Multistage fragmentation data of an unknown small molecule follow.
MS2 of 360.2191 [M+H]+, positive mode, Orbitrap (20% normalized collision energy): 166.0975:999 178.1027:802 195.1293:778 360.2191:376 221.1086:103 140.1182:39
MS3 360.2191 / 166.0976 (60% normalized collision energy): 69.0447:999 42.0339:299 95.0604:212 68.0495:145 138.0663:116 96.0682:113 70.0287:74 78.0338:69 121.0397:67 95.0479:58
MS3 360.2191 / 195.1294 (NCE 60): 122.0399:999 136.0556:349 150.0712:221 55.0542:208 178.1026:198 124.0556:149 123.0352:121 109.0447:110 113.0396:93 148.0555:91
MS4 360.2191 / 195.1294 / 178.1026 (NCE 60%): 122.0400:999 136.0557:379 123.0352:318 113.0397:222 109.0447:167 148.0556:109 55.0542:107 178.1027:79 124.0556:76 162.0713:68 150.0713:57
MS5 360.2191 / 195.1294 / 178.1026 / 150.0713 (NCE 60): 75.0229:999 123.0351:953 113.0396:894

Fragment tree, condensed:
C19H27FN5O+, minus C11H15FN2 gives C8H12N3O+
C19H27FN5O+, minus C8H11N3O gives C11H16FN2+, minus H3N gives C11H13FN+, minus C2H4 gives C9H9FN+
1. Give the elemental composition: C19H26FN5O
2. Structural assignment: CCn1nc(C)c(NC(=O)NC2CCCN(c3ccccc3F)C2)c1C
